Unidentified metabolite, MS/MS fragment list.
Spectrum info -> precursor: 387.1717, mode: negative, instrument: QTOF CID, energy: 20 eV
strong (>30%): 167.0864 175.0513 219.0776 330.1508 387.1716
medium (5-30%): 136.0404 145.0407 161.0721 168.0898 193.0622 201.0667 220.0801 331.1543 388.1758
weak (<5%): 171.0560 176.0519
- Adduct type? [M-H]-
- Neutral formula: C24H24N2O3
- Structure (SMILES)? CC(NC(=O)c1ccccc1OCC(N)=O)C(c1ccccc1)c1ccccc1
